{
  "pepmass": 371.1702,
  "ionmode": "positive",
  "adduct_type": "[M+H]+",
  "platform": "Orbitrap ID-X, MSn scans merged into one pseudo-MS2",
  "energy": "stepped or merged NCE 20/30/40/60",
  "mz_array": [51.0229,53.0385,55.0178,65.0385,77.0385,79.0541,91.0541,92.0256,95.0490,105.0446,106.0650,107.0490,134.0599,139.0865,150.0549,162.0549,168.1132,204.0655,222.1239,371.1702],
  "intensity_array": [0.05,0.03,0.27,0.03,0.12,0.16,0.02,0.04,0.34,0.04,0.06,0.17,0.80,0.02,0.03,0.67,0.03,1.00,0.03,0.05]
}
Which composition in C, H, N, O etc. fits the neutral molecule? C19H22N4O4
Propose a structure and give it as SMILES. Cc1noc(C2CCCN(C(=O)CCN3C(=O)COc4ccccc43)C2)n1
